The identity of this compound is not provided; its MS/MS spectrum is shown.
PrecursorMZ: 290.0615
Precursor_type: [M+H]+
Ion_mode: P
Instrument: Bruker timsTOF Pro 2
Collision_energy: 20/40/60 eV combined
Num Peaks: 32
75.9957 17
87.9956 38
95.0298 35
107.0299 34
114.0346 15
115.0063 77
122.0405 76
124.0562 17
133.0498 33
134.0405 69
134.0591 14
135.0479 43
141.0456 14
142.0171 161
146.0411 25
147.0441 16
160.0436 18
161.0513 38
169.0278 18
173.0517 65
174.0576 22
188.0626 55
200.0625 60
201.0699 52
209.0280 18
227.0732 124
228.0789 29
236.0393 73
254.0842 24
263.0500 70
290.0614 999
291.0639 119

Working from [M+H]+: M = 290.0615 - 1.0073 = 289.0542 Da.
Considering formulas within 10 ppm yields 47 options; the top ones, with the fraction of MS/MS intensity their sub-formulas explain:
C9H10F2N5O2P +0.7 ppm, 80%
C8H6F3N7O2 +2.5 ppm, 85%
C10H12FN3O4S +3.4 ppm, 80%
C13H9ClFN5 +4.1 ppm, 86%
C8H9F2N7OS -5.2 ppm, 73%
Under C13H9ClFN5, m/z 254.0842 reads as C13H9FN5+; under C8H6F3N7O2 it has no valid formula.
Given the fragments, C13H9ClFN5 is the most plausible formula (+4.1 ppm; RDBE 11).
Assigned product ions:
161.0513 C9H6FN2+, loss of C4H4ClN3
115.0063 C4H4ClN2+, loss of C9H6FN3
95.0298 C6H4F+, loss of C7H6ClN5
Fragment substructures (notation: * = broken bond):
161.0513 *c1cnn(-c2ccccc2F)c1
115.0063 *c1ncncc1Cl
95.0298 *c1ccccc1F
The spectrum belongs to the C13H9ClFN5 compound Clc1cncnc1Nc1cnn(-c2ccccc2F)c1.
